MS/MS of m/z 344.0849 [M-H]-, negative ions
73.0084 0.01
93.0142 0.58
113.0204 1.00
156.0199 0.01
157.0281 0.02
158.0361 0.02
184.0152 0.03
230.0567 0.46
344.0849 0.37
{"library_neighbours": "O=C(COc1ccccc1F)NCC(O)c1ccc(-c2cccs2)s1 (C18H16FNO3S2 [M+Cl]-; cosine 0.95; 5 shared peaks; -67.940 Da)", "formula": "C17H13F2N3O3", "smiles": "CCOC(=O)c1cnn2ccc(NC(=O)c3c(F)cccc3F)cc12", "instrument": "Orbitrap ID-X", "collision_energy": "merged NCE 20/30/60"}
